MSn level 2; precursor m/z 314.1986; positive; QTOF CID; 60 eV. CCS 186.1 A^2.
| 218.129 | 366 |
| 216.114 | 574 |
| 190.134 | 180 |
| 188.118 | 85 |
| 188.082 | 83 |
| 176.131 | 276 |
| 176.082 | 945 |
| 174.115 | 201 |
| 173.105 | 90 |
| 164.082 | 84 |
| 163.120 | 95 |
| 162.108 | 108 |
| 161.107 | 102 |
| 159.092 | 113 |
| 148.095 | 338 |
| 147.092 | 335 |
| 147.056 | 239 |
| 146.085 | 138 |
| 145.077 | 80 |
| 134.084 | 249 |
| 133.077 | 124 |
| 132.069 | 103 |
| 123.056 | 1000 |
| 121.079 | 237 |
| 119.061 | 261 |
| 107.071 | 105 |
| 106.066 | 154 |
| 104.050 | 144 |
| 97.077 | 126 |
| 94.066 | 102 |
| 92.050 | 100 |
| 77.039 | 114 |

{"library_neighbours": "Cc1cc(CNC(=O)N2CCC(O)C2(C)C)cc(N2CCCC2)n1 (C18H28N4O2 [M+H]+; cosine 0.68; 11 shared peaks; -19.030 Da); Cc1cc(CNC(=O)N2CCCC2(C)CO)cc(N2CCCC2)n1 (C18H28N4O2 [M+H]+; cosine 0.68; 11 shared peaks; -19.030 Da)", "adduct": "[M+H]+", "neutral_mass": "313.1903", "candidate_formulas": "C14H24FN5O2 (-0.3 ppm), C16H28ClN3O (-2.4 ppm), C17H23N5O (+3.4 ppm), C12H23F4N5 (+7.6 ppm); 15 CHNOPSFCl formulas within 10 ppm", "formula": "C17H23N5O", "groups": "amide, pyridine, pyrrolidine, pyrazole", "smiles": "C1CCCN1c1cc(CNC(=O)c2cc(C)nn2C)cc(C)n1"}
